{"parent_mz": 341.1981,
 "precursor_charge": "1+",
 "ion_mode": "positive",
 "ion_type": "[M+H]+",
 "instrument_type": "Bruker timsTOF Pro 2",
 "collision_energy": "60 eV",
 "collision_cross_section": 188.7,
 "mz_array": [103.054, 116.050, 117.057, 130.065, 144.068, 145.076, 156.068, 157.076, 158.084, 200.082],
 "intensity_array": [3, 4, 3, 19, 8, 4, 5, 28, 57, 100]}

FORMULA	C19H24N4O2
RDBE	10
SMILES	O=C(NCc1cccc(-n2ccnc2)c1)N1CC2CCCC(C1)C2O
